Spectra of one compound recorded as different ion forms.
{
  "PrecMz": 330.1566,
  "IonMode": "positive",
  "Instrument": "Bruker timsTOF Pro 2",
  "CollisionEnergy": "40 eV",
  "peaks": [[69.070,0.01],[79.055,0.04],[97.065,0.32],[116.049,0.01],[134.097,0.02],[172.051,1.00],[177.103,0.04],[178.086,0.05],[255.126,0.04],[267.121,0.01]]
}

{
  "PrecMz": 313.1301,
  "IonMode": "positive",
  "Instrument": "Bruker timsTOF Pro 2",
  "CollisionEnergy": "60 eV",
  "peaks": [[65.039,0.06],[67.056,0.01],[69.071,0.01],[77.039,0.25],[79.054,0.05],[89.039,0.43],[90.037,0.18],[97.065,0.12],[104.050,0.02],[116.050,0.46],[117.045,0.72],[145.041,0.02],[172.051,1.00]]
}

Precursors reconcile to 329.1493 from 330.1566 as [M+H]+, 329.1494 from 313.1301 as [M+H-NH3]+.
Empirical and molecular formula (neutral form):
C16H19N5O3
Identify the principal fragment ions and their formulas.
from the [M+H]+ precursor, 255.126 C14H15N4O+; 172.051 C9H6N3O+; 97.065 C6H9O+; 79.055 C6H7+
Structure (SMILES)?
C1COCCC1(CNC(=O)c1cnn(-c2ccccc2)n1)C(N)=O
Compound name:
N-[(4-carbamoyloxan-4-yl)methyl]-2-phenyl-2H-1,2,3-triazole-4-carboxamide
